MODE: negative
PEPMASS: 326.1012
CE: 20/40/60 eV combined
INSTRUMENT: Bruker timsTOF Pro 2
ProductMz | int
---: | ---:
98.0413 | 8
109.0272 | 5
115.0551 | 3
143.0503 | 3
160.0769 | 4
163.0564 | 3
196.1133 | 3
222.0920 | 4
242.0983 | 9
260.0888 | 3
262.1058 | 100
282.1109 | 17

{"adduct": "[M-H]-", "formula": "C16H16F3NO3", "groups": "carboxylic acid, amide, benzene ring, pyrrolidine, trifluoromethyl", "smiles": "O=C(c1ccc2c(c1)CCC2)N1CCC(C(=O)O)(C(F)(F)F)C1"}
